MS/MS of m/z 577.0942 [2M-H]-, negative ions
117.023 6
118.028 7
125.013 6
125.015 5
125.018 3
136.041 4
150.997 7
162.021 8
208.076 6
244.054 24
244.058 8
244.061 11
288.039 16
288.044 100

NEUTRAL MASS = 289.0506
FORMULA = C15H12ClNO3
SMILES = c1cc(NC(=O)Cc2ccccc2Cl)cc(C(=O)O)c1
INSTRUMENT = Bruker timsTOF Pro 2
COLLISION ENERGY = 20/40/60 eV combined
CCS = 233.2
